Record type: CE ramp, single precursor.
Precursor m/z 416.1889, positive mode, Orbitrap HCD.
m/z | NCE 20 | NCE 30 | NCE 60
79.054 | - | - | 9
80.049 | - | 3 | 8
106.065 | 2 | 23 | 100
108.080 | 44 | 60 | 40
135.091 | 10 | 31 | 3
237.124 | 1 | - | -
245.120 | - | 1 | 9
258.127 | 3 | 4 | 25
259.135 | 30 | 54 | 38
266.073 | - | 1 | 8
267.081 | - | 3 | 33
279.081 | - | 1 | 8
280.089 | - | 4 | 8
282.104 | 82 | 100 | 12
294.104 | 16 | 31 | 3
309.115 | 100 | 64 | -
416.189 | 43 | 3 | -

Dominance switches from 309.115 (C19H18ClN2+) to 106.065 (C7H8N+) across the collision energy range.
{"adduct": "[M+H]+", "formula": "C26H26ClN3", "name": "Rupatadine", "smiles": "Cc1cncc(CN2CCC(=C3c4ccc(Cl)cc4CCc4cccnc43)CC2)c1"}
